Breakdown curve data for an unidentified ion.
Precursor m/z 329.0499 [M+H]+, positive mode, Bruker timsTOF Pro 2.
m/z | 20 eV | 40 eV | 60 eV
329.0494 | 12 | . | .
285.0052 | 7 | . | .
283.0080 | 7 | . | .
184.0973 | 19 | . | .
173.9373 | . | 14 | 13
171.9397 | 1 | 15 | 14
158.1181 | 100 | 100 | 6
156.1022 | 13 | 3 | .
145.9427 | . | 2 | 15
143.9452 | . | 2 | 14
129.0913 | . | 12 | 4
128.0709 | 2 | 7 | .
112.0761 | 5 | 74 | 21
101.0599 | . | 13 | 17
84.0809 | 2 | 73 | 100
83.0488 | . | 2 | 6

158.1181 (C8H16NO2+) rules the low-energy spectrum, and 84.0809 (C5H10N+) rules the high-energy one.
Which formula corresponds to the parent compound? C13H17BrN2O3. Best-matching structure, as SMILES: CCOC(=O)C1CCCN(C(=O)c2cc(Br)c[nH]2)C1. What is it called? ethyl 1-(4-bromo-1H-pyrrole-2-carbonyl)piperidine-3-carboxylate.
